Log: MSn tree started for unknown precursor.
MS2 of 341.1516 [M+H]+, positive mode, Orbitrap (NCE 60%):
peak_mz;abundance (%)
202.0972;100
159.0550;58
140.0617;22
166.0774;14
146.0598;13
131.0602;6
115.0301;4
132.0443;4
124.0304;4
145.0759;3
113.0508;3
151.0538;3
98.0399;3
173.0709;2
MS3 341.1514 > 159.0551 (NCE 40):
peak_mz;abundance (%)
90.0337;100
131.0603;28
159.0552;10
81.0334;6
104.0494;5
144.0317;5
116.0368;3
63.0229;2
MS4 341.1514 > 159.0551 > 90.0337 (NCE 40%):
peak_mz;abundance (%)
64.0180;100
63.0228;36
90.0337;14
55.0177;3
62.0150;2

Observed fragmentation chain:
C17H18FN6O+ -(C8H11FN4)-> C9H7N2O+
1. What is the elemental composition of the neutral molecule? C17H17FN6O
2. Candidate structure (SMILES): Cn1c(N2CCN(c3ncc(F)cn3)CC2)nc2ccccc2c1=O
